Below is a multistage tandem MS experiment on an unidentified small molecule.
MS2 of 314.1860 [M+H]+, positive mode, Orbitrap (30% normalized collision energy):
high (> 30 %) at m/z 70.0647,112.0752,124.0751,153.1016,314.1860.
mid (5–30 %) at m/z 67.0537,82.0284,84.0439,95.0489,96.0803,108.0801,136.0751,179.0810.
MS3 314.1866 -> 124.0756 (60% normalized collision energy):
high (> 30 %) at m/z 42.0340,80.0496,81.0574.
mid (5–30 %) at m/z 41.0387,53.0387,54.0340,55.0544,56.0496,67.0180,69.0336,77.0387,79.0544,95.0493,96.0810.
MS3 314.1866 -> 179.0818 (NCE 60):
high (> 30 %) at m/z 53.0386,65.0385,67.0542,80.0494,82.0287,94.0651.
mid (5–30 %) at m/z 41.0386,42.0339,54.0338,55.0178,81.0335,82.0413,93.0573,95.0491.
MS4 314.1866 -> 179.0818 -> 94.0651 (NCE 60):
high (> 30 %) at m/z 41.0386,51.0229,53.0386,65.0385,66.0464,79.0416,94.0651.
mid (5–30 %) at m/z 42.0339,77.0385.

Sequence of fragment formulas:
C18H24N3O2+ -(C11H14N2O)-> C7H10NO+
C18H24N3O2+ -(C9H13N)-> C9H11N2O2+ -(C3H3NO2)-> C6H8N+
Q: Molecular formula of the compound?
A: C18H23N3O2
Q: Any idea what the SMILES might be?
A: Cc1cc(C)c(NC(=O)N2CCCC2c2cc(C)no2)c(C)c1
